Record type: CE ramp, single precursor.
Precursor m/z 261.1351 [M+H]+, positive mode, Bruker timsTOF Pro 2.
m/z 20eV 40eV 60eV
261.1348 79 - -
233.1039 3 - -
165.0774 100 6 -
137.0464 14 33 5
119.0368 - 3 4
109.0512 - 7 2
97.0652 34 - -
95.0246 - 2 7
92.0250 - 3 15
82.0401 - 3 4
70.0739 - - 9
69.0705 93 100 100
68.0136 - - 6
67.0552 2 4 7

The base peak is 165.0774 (C7H9N4O+) when the collision energy is low and 69.0705 (C5H9+) when it is high.
Major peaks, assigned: 165.0774 C7H9N4O+; 137.0464 C5H5N4O+; 69.0705 C5H9+
Formula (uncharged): C13H16N4O2
Enter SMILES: CCOc1cnc(-c2noc(C3CCCC3)n2)cn1
